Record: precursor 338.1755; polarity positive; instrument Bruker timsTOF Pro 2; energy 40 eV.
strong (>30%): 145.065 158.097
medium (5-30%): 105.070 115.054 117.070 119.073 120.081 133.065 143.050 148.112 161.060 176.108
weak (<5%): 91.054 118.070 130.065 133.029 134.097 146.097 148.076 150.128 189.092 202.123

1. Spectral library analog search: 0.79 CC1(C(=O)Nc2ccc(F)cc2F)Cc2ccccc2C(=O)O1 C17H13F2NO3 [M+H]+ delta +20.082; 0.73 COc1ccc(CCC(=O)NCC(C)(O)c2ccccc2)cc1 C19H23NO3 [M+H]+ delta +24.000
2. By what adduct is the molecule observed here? [M+H]+
3. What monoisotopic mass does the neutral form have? 337.1678
4. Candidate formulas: C21H23NO3 (+1.3 ppm), C11H21F2N7O3 (+2.5 ppm), C9H23F4N7S (+3.1 ppm), C15H25F2NO5 (-5.5 ppm), C19H20FN5 (-6.1 ppm); 37 CHNOPSFCl formulas within 10 ppm
5. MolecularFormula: C21H23NO3
6. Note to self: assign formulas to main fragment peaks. 176.108 C11H14NO+, 158.097 C11H12N+, 148.112 C10H14N+, 145.065 C10H9O+, 143.050 C10H7O+, 120.081 C8H10N+, 117.070 C9H9+, 115.054 C9H7+
7. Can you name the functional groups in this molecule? lactone; amide; benzene ring
8. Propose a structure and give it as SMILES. CCc1cccc(CC)c1NC(=O)C1(C)Cc2ccccc2C(=O)O1
